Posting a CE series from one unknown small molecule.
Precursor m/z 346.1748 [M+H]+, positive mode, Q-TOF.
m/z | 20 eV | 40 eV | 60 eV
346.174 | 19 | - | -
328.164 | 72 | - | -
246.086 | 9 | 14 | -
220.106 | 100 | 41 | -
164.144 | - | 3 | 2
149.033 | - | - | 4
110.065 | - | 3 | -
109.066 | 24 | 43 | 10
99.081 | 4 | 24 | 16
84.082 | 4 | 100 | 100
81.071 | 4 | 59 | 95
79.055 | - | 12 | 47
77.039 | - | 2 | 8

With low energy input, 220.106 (C9H13F3N3+) is the prominent product ion; with high energy input, 84.082 (C5H10N+) is.
fragments	328.164 C16H21F3N3O+, 246.086 C10H11F3N3O+, 220.106 C9H13F3N3+, 99.081 C6H11O+, 84.082 C5H10N+, 81.071 C6H9+
formula	C16H22F3N3O2
smiles	O=C(N1CCCC(n2ccc(C(F)(F)F)n2)C1)C1(O)CCCCC1
